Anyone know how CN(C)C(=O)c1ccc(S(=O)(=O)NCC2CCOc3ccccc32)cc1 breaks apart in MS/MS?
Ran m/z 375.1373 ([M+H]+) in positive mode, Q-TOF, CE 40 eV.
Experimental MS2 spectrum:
ProductMz | abundance
---: | ---:
147.0811 | 100.0
91.0547 | 68.7
119.0862 | 28.4
107.0496 | 19.5
132.0577 | 13.2
129.0706 | 5.7
120.0848 | 4.5
117.0708 | 3.4
119.0499 | 3.1
184.0067 | 2.5
145.0661 | 2.0
Collision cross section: 179.3
